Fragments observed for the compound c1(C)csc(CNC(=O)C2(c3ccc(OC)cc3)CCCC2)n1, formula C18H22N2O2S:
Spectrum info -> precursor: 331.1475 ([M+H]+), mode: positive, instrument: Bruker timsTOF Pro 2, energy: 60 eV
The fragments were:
s [above 30% of base peak]: 121.066 | m [5-30%]: 91.055 / 134.073 | w [below 5%]: 77.040 / 175.112 / 119.050
Ion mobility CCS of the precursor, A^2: 181.5
